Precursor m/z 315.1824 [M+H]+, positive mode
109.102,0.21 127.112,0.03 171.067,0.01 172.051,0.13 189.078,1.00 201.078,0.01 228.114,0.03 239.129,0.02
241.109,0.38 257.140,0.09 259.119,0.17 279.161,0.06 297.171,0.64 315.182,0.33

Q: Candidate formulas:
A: C8H24FN8O2P (+2.3 ppm), C17H22N4O2 (+2.7 ppm), C12H23ClN8 (+5.4 ppm), C16H26O6 (+7.0 ppm); 27 CHNOPSFCl formulas within 10 ppm
Q: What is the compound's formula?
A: C17H22N4O2
Q: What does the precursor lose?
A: H2O (water) to 297.171
Q: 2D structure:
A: CC1(C)CC(NC(=O)c2ncn(-c3ccccc3)n2)C(C)(C)O1
Q: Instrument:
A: Bruker timsTOF Pro 2
Q: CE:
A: 20 eV
Q: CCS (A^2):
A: 180.8
